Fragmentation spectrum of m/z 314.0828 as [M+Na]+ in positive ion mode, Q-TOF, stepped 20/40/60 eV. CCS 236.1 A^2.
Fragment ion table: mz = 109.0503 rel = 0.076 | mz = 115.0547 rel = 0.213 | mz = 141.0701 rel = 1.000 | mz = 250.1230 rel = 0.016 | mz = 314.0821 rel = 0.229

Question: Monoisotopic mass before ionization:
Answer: 291.0929
Question: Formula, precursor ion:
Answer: C15H17NNaO3S+
Question: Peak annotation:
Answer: 141.0701 C11H9+, 109.0503 C4H8NNaO+
Question: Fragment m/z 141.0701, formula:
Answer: C11H9+
Question: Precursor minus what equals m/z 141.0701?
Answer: C4H8NNaO3S
Question: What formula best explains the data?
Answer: C15H17NO3S
Question: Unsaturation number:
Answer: 8
Question: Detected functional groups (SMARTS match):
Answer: amide, benzene ring
Question: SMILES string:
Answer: CNC(=O)C(C)S(=O)(=O)Cc1cccc2ccccc12
